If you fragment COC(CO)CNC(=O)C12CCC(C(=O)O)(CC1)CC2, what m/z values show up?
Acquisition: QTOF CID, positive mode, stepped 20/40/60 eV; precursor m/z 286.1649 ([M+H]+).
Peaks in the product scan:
#Product m/z	relative abundance	label
254.1397	999	C13H20NO4+
153.0917	703	C9H13O2+
107.0861	636	C8H11+
286.1660	327	C14H24NO5+
79.0551	296	C6H7+
91.0548	189	C7H7+
135.0813	136	C9H11O+
268.1553	127	C14H22NO4+
111.0447	120	C6H7O2+
81.0708	81	C6H9+
77.0395	70	C6H5+
198.1135	63	C10H16NO3+
105.0705	61	C8H9+
125.0968	56	C8H13O+
181.0871	30	C10H13O3+
93.0705	24	C7H9+
CCS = 167.9
